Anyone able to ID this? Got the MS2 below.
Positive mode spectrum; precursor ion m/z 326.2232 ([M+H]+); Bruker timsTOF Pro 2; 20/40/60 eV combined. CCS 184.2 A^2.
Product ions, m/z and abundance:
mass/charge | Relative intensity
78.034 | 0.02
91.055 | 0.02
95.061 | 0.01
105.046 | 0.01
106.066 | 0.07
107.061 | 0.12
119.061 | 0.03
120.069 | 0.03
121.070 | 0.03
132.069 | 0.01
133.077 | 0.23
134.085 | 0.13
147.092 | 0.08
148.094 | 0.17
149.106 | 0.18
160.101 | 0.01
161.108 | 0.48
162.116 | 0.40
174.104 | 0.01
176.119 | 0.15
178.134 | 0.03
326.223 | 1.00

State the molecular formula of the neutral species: C20H27N3O. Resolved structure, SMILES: CCC(CO)(NCc1ccc(N2CCCC2)nc1)c1ccccc1.
